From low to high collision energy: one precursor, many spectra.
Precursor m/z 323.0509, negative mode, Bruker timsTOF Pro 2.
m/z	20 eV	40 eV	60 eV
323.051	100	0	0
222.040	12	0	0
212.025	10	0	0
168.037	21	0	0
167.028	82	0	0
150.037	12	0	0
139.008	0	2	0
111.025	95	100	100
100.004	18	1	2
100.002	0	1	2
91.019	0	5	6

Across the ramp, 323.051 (C14H12FN2O4S-) is the base peak at the low end and 111.025 (C6H4FO-) at the high end.
adduct	[M-H]-
fragments	222.040 C11H9FNOS-, 167.028 C7H7N2OS-, 111.025 C6H4FO-, 100.004 C3H2NO3-
formula	C14H13FN2O4S
smiles	Cc1nc(COc2ccc(F)cc2)sc1C(=O)NCC(=O)O
